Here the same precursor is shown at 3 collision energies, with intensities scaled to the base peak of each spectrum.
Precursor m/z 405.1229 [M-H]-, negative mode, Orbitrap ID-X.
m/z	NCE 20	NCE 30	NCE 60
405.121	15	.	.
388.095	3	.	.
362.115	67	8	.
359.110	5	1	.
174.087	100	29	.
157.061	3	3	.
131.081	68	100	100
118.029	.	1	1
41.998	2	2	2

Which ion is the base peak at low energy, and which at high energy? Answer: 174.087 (C6H12N3O3-) and 131.081 (C5H11N2O2-), respectively.
1. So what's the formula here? C18H22N4O5S
2. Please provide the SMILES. COc1ccccc1-c1nc(CC(=O)NC(CCCNC(N)=O)C(=O)O)cs1
